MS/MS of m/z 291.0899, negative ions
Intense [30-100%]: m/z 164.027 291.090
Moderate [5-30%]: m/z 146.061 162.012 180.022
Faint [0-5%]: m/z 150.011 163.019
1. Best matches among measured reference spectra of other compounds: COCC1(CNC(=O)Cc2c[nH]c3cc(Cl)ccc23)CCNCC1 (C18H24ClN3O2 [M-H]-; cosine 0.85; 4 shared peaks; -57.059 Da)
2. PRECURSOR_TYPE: [M-H]-
3. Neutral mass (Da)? 292.0979
4. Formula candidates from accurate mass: C9H18F2O8 (+0.7 ppm), C15H17ClN2O2 (-2.3 ppm), C9H17F4N2O2P (+2.7 ppm), C8H13F5N4O2 (+4.5 ppm); 21 CHNOPSFCl formulas within 5 ppm
5. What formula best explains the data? C15H17ClN2O2
6. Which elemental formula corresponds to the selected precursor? C15H16ClN2O2-
7. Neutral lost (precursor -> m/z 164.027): C6H9NO2
8. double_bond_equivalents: 8
9. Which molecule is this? 2-(6-chloro-1H-indol-3-yl)-N-[(oxolan-3-yl)methyl]acetamide
10. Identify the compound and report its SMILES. O=C(Cc1c[nH]c2cc(Cl)ccc12)NCC1CCOC1
11. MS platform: Orbitrap ID-X, MSn scans merged into one pseudo-MS2
12. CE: stepped or merged NCE 20/40/45/60
